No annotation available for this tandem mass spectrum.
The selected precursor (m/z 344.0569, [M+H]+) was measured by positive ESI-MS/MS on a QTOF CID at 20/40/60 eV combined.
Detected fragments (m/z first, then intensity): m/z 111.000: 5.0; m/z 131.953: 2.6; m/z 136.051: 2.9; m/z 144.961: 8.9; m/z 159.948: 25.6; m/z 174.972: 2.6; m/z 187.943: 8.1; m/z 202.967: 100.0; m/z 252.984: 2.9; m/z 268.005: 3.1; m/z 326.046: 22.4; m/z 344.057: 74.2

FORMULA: C14H15Cl2N3O3
SMILES: COCCn1ccc(NC(=O)c2cc(Cl)c(Cl)cc2OC)n1
NAME: 4,5-dichloro-2-methoxy-N-[1-(2-methoxyethyl)-1H-pyrazol-3-yl]benzamide
